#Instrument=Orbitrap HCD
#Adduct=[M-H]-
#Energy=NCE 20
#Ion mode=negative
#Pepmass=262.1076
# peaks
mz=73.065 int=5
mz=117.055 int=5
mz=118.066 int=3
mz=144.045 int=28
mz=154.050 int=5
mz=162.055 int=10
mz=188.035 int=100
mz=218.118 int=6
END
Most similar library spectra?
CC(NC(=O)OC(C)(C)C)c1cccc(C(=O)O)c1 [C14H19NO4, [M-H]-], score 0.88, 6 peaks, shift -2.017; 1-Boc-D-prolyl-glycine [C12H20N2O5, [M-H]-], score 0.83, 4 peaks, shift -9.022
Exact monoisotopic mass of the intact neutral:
263.1158
Possible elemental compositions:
C9H17F4NO3 (+1.6 ppm), C7H14FN7O3 (+2.5 ppm), C14H17NO4 (-3.4 ppm); 8 CHNOPSFCl formulas within 5 ppm
Determine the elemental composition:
C14H17NO4
Which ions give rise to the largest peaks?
218.118 C13H16NO2-, 188.035 C10H6NO3-, 162.055 C9H8NO2-, 144.045 C9H6NO-, 73.065 C4H9O-
Tentative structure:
CC(C)(C)OC(=O)N1CCc2cccc(C(=O)O)c21
